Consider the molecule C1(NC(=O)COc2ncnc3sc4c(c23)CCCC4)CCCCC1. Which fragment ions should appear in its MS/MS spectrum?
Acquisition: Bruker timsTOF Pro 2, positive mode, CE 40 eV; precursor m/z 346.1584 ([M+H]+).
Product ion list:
small peaks [<5%]:
221.0599	192.0484	112.1127 [C7H14N+]
mid-size peaks [5-30%]:
264.0804 [C12H14N3O2S+]	247.0539 [C12H11N2O2S+]	209.0564	189.0492 [C10H9N2S+]	180.0487	140.1076 [C8H14NO+]	98.0966 [C6H12N+]	83.0858 [C6H11+]	81.0701 [C6H9+]
big peaks [>30%]:
346.1582 [C18H24N3O2S+]	219.0595 [C11H11N2OS+]	207.0596 [C10H11N2OS+]
